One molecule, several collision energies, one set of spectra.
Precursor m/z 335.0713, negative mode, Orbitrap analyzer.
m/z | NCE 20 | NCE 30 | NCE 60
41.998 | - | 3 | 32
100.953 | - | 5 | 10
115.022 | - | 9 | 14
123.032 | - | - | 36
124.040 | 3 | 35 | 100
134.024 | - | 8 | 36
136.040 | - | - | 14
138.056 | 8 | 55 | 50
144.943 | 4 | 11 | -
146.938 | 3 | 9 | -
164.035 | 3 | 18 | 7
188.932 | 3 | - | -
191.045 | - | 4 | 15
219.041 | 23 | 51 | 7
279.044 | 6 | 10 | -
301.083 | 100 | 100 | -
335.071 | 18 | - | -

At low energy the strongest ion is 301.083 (C15H13N2O5-), but at high energy 124.040 (C6H6NO2-) outgrows it.
Adduct: [M-H]-
Fragments: 301.083 C15H13N2O5-; 279.044 C12H11N2O4S-; 219.041 C10H7N2O4-; 191.045 C9H7N2O3-; 164.035 C8H6NO3-; 138.056 C7H8NO2-; 136.040 C7H6NO2-; 134.024 C7H4NO2-
Formula: C15H16N2O5S
Smiles: CC1SC(C)C(=O)N(CC(=O)Nc2ccc3c(c2)OCO3)C1=O
